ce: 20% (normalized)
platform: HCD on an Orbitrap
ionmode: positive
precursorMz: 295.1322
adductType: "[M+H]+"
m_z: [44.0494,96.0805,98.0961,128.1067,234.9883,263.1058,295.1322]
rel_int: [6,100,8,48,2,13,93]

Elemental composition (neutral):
C14H19ClN4O
Deduced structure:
COCC1(CNc2nc(C)c(C#N)cc2Cl)CCCN1
